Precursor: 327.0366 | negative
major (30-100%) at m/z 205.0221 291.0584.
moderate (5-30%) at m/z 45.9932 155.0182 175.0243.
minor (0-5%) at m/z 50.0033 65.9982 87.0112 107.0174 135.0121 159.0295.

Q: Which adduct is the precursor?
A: [M+Cl]-
Q: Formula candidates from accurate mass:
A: C11H11F3N2O4 (+0.4 ppm), C9H14ClFN6S (-0.4 ppm), C13H15ClF2O3 (-2.0 ppm), C14H10F2N2O3 (+4.3 ppm), C11H15Cl2FN4 (+4.9 ppm); 24 CHNOPSFCl formulas within 5 ppm
Q: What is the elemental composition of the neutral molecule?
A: C11H11F3N2O4
Q: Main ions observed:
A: 291.0584 C11H10F3N2O4-, 65.9982 C3NO-, 45.9932 NO2-
Q: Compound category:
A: Benzenoids > Benzene and substituted derivatives > Trifluoromethylbenzenes
Q: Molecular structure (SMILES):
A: CC(C)(O)C(=O)Nc1ccc([N+](=O)[O-])c(C(F)(F)F)c1
Q: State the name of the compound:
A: Hydroxyflutamide
Q: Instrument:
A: Orbitrap ID-X, MSn scans merged into one pseudo-MS2
Q: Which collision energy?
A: NCE 15/20/40/60 merged
